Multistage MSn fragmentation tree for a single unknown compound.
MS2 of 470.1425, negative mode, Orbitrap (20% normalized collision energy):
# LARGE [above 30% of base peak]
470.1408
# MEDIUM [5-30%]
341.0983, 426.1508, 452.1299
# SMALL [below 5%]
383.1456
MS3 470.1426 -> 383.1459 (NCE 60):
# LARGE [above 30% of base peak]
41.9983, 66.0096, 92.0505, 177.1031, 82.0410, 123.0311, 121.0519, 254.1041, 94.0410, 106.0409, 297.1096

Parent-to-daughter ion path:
C20H20N7O7- -(C2HNO3)-> C18H19N6O4-
ADDUCT: [M-H]-
FORMULA: C20H21N7O7
SMILES: N12C(=O)N(c3ccc(C(=O)NC(CCC(=O)O)C(=O)O)cc3)CC1CNc1[nH]c(N)nc(=O)c12
